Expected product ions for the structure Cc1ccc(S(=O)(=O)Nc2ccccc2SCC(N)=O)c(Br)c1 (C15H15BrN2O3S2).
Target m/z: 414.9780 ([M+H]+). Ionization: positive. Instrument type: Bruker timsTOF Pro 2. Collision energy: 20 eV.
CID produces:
MID-SIZE PEAKS [5–30 %] at m/z 93.0579 [C6H7N+], 165.0251, 232.9268 [C7H6BrO2S+], 397.9516 [C15H13BrNO3S2+].
BIG PEAKS [> 30 %] at m/z 182.0515 [C8H10N2OS+].
CCS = 179.7
